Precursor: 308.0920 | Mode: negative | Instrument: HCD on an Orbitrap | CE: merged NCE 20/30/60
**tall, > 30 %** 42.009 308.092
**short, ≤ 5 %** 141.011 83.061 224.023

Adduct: [M-H]-
What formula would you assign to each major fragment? 141.011 C7H6ClO-
Determine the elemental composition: C13H16ClN5O2
Calculate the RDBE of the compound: 8
Compound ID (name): 2-(4-Chloro-2-methyl-phenoxy)-N-(1-propyl-1H-tetrazol-5-yl)-acetamide
Putative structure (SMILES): CCCn1nnnc1NC(=O)COc1ccc(Cl)cc1C
